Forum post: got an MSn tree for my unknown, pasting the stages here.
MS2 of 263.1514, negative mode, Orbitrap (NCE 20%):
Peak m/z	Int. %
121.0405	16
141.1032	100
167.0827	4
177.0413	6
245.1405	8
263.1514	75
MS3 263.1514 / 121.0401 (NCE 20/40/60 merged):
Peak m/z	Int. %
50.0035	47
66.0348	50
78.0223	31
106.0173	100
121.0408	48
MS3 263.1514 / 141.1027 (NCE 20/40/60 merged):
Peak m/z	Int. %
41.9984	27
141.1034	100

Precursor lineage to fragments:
C13H19N4O2-, minus C7H14N2O gives C6H5N2O-
C13H19N4O2-, minus C6H6N2O gives C7H13N2O-
Question: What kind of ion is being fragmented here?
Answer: [M-H]-
Question: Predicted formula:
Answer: C13H20N4O2
Question: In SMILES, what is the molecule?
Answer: Cn1cc(CC(=O)NC2(C(N)=O)CCCCC2)cn1
